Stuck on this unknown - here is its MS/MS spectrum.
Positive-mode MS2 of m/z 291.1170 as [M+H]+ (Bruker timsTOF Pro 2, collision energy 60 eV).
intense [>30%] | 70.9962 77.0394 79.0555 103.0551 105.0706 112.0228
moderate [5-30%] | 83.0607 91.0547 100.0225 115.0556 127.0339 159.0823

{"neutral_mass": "290.1089", "precursor_ion": "C15H19N2O2S+", "fragments": "127.0339 C5H7N2S+, 112.0228 C5H6NS+, 105.0706 C8H9+, 103.0551 C8H7+, 100.0225 C4H6NS+, 91.0547 C7H7+, 79.0555 C6H7+, 77.0394 C6H5+", "formula": "C15H18N2O2S", "rdbe": "8", "smiles": "Cc1nc(CNC(=O)COc2ccc(C)c(C)c2)cs1"}
